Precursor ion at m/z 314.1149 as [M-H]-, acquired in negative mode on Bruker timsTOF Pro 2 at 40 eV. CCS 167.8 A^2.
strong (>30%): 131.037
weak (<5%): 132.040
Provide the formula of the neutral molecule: C16H17N3O4
Detected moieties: methoxy; benzene ring; indole
What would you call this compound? 5-{[5-(3-methoxyoxolan-3-yl)-1,3,4-oxadiazol-2-yl]methoxy}-1H-indole
Predicted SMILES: COC1(c2nnc(COc3ccc4[nH]ccc4c3)o2)CCOC1
